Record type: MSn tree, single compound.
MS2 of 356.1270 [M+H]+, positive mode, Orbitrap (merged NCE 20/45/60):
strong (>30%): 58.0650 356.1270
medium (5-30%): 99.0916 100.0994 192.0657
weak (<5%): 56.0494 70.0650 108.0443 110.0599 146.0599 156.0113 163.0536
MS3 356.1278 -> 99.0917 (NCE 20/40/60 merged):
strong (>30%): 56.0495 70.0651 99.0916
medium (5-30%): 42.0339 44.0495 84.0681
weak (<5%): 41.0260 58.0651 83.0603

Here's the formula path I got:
C15H22N3O5S+ -(C10H11NO5S)-> C5H11N2+
formula	C15H21N3O5S
smiles	c1cc(S(=O)(=O)N2CCN(C)CC2)ccc1NC(=O)CCC(=O)O
